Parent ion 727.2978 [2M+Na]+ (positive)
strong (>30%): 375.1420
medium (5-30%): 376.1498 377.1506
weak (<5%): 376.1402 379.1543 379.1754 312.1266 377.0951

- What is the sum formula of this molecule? C19H20N4O3
- MS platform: Bruker timsTOF Pro 2
- Energy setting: 20 eV
